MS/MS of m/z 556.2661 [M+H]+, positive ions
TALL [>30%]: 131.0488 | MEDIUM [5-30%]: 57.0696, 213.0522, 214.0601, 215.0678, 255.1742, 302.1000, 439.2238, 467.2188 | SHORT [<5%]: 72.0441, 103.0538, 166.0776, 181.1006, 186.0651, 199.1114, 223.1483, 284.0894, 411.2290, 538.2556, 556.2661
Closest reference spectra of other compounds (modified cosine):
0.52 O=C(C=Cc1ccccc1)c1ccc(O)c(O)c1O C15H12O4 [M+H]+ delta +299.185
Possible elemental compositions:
C32H36F3NO4 (-1.5 ppm), C19H35F6N7O5 (-2.8 ppm), C25H42ClF3N3O3P (-2.9 ppm), C22H39F6N3O4S (+4.1 ppm), C18H37N9O11 (-4.4 ppm); 167 CHNOPSFCl formulas within 5 ppm
Elemental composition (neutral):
C32H36F3NO4
In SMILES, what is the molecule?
Cc1cc(OC(CCC(F)(F)F)c2ccc(C(=O)NCCC(=O)O)cc2)cc(C)c1-c1ccc(C(C)(C)C)cc1
What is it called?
Adomeglivant
Which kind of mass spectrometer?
Orbitrap ID-X
CE:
NCE 20/30/60 merged
